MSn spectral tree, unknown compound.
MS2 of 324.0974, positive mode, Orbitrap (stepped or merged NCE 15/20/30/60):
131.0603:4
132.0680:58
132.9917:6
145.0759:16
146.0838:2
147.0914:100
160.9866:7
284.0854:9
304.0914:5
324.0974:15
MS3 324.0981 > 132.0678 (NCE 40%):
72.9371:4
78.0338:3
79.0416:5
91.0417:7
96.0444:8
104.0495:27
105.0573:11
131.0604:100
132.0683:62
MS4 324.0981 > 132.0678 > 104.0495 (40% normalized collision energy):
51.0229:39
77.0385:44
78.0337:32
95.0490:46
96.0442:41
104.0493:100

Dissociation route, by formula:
C15H16F2N3OS+ -(C7H8F2NOS)-> C8H8N2+ -(CH2N)-> C7H6N+
ADDUCT	[M+H]+
FORMULA	C15H15F2N3OS
SMILES	Cc1ccnc(C(NC(=O)c2ccsc2C(F)F)C2CC2)n1
